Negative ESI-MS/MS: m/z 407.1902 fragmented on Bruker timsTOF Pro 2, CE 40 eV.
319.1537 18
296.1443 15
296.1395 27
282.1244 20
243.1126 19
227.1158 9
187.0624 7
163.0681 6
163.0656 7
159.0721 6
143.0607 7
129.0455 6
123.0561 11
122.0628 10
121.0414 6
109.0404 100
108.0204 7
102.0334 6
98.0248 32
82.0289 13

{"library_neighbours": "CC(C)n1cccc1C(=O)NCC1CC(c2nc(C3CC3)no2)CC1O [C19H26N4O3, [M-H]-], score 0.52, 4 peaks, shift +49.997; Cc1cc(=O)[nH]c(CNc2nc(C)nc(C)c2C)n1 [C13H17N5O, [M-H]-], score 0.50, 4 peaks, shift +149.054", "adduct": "[M-H]-", "formula": "C20H26F2N4O3", "fragments": "296.1395 C17H18N3O2-; 282.1244 C16H16N3O2-; 243.1126 C14H15N2O2-; 159.0721 C7H9F2N2-; 123.0561 C6H7N2O-; 109.0404 C5H5N2O-; 98.0248 C4H4NO2-; 82.0289 C4H4NO-", "rdbe": "9", "name": "N-(2,2-difluoroethyl)-2-{3-[1-(3-methoxyphenyl)-3,5-dimethyl-1H-pyrazol-4-yl]morpholin-4-yl}acetamide", "smiles": "COc1cccc(-n2nc(C)c(C3COCCN3CC(=O)NCC(F)F)c2C)c1"}
